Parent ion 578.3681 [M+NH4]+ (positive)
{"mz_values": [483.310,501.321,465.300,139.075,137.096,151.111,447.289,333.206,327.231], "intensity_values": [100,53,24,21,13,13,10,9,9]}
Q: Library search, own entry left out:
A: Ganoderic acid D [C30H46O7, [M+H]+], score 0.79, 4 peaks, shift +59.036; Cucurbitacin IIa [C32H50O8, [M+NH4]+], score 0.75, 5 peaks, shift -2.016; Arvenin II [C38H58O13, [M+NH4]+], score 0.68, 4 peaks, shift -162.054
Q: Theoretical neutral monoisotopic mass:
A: 560.3349
Q: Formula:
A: C32H48O8
Q: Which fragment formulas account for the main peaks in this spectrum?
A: 501.321 C30H45O6+, 483.310 C30H43O5+, 465.300 C30H41O4+, 139.075 C8H11O2+, 137.096 C9H13O+
Q: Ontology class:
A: Lipids and lipid-like molecules / Steroids and steroid derivatives
Q: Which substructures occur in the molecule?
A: ester, ketone, alcohol, steroid-type tetracycle
Q: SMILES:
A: CC(=O)OC(C)(C)C=CC(=O)C(C)(O)C1C(O)CC2(C)C3CC=C4C(CC(O)C(O)C4(C)C)C3(C)C(=O)CC12C
Q: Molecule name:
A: CUCURBITACIN Q1
Q: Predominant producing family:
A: Elaeocarpaceae
Q: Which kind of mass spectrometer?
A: Orbitrap ID-X
Q: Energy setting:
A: NCE 20%
